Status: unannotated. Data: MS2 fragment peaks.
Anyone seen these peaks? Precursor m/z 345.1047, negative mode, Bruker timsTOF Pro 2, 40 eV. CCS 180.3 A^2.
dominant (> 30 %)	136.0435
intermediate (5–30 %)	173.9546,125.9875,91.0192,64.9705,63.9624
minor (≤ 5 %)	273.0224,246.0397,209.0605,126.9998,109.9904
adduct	[M-H]-
neutral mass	346.1118
precursor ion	C15H22ClN2O3S-
fragments	173.9546 C6H3ClO2S-; 136.0435 C4H10NO2S-; 64.9705 HO2S-; 63.9624 O2S-
formula	C15H23ClN2O3S
rdbe	5
groups	amide; sulfonamide; benzene ring; aryl chloride
name	N-tert-butyl-4-chloro-3-(diethylsulfamoyl)benzamide
smiles	CCN(CC)S(=O)(=O)c1cc(C(=O)NC(C)(C)C)ccc1Cl
